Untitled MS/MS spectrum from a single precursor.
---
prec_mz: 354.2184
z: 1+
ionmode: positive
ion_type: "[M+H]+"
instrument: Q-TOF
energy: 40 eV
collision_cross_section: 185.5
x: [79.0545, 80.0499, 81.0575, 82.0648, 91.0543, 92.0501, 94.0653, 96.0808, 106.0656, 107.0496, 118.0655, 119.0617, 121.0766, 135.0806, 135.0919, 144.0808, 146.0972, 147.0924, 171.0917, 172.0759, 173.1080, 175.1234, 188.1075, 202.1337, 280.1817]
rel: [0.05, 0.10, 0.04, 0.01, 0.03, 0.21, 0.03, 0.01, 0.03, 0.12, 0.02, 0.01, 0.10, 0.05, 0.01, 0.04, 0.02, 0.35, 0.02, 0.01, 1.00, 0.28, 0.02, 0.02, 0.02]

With [M+H]+ as the ion type, we get M = 354.2184 - 1.0073 = 353.2111.
31 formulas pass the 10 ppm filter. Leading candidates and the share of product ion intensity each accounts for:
C18H28FN3O3 -1.0 ppm, 98%
C21H27N3O2 +2.3 ppm, 100%
C14H24FN9O +6.6 ppm, 100%
Tie-break: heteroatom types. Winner C21H27N3O2 (+2.3 ppm, RDBE 10); runner-up C14H24FN9O needs more element kinds.
Fragment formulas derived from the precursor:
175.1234 C11H15N2+, loss of C10H13NO2
173.1080 C11H13N2+, loss of C10H15NO2
147.0924 C9H11N2+, loss of C12H17NO2
135.0806 C9H11O+, loss of C12H17N3O
121.0766 C7H9N2+, loss of C14H19NO2
107.0496 C7H7O+, loss of C14H21N3O
92.0501 C6H6N+, loss of C15H22N2O2
80.0499 C5H6N+, loss of C16H22N2O2
79.0545 C6H7+, loss of C15H21N3O2
Cleavage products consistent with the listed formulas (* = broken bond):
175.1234 *C1CCN(Cc2ccncc2)CC1
173.1080 *C1CCN(Cc2ccncc2)CC1
135.0806 *C(OCC)c1ccccc1
107.0496 *OC(*)c1ccccc1
The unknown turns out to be 2-ethoxy-2-phenyl-N-{1-[(pyridin-4-yl)methyl]piperidin-4-yl}acetamide; its formula is C21H27N3O2 and its SMILES is CCOC(C(=O)NC1CCN(Cc2ccncc2)CC1)c1ccccc1.
